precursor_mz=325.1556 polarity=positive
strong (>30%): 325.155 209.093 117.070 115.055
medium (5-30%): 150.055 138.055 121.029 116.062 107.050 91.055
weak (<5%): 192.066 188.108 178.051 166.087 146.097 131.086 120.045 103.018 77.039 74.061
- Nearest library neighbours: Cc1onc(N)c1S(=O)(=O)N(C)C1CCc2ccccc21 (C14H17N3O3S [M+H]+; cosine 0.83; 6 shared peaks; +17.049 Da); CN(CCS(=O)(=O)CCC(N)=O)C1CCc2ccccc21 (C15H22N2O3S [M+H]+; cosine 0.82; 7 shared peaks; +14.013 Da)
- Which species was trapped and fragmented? [M+H]+
- Formula: C19H20N2O3
- Elemental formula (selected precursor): C19H21N2O3+
- Assign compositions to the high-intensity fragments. 209.093 C10H13N2O3+; 117.070 C9H9+; 115.055 C9H7+
- Ring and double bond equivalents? 11
- Annotation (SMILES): CN(C(=O)COc1ccc(C(N)=O)cc1)C1Cc2ccccc2C1
- MS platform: Bruker timsTOF Pro 2
- Which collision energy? stepped 20/40/60 eV
- CCS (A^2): 187.4
